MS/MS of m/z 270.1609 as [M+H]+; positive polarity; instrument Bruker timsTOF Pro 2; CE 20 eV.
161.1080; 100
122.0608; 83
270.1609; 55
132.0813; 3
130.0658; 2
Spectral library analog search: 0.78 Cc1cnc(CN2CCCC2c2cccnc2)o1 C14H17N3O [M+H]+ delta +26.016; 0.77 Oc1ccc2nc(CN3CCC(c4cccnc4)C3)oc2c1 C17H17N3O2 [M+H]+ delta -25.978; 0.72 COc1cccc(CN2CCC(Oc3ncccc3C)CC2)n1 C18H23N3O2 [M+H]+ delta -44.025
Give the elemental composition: C16H19N3O
The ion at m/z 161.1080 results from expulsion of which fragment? C6H7NO
Groups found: tertiary amine, pyridine, pyrrolidine
Proposed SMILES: c1cncc(C2CCCN2Cc2ncc(C3CC3)o2)c1
